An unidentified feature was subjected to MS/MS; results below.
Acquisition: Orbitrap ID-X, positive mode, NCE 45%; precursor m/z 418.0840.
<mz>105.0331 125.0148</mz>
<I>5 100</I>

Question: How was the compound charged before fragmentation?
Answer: [M+H]+
Question: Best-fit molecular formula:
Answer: C24H16ClNO4
Question: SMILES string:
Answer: O=C(c1ccccc1)c1cn(Cc2ccc(Cl)cc2)c2cc3c(cc2c1=O)OCO3
